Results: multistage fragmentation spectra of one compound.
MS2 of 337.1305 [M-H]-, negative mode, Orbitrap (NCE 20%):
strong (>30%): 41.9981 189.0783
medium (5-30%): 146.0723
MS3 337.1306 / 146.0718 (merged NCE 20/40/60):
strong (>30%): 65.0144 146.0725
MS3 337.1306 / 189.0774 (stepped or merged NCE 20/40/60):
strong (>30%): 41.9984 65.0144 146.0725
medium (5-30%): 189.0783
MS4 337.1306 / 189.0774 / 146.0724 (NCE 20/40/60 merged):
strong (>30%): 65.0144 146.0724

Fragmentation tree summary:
C18H17N4O3-, minus C10H9NO3 gives C8H8N3-
C18H17N4O3-, minus C9H8O2 gives C9H9N4O-, minus CHNO gives C8H8N3-
Question: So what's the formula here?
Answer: C18H18N4O3
Question: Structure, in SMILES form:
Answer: Cc1cc(C)n2ncc(C(=O)NCC(C(=O)O)c3ccccc3)c2n1
Question: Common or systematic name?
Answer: 3-({5,7-dimethylpyrazolo[1,5-a]pyrimidin-3-yl}formamido)-2-phenylpropanoic acid
